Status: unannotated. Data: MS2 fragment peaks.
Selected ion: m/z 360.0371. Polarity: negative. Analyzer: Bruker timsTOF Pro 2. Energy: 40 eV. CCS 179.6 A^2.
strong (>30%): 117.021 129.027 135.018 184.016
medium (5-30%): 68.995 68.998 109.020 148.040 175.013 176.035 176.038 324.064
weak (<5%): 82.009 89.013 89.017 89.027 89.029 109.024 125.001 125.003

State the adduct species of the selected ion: [M-H]-
What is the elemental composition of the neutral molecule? C14H11ClF3N3O3
What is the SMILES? COC(=O)c1ccc(Cl)c(NC(=O)Cn2ccc(C(F)(F)F)n2)c1
